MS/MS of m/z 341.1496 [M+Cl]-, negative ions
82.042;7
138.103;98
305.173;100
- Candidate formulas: C14H22N6O2 (-0.7 ppm), C13H26N2O6 (+3.6 ppm), C22H23F (+5.9 ppm), C12H27N4O3P (-6.1 ppm), C12H21F3N6 (+7.2 ppm); 19 CHNOPSFCl formulas within 10 ppm
- What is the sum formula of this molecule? C14H22N6O2
- Identify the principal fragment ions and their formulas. 305.173 C14H21N6O2-, 138.103 C7H12N3-, 82.042 C3H4N3-
- What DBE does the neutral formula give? 7
- Structural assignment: COCCn1cc(NC(=O)Nc2ccnn2CC(C)C)cn1
- Instrument: Bruker timsTOF Pro 2
- CE: 20 eV
- CCS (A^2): 255.7
